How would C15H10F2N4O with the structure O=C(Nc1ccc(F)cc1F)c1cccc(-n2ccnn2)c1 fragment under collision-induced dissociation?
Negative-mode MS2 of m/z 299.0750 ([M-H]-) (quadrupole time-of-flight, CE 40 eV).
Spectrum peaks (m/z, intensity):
88.0196 -> I=3, 89.0032 -> I=10, 116.0147 -> I=4, 116.0510 -> I=6, 128.0323 -> I=4
136.0207 -> I=100, 141.0461 -> I=50, 152.0508 -> I=3, 180.0456 -> I=24, 183.0494 -> I=10
191.0376 -> I=4, 202.0530 -> I=5, 203.0619 -> I=7, 210.0365 -> I=4, 211.0440 -> I=11
222.0600 -> I=4, 225.0472 -> I=4, 231.0569 -> I=56, 250.0548 -> I=5, 251.0636 -> I=42
CCS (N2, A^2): 166.2
